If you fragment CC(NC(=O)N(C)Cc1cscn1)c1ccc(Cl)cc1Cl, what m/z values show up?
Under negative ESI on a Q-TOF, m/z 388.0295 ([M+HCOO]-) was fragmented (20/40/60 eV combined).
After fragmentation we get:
112.0082 5
127.0324 49
178.0081 2
342.0240 100
342.0562 2
CCS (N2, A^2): 186.0
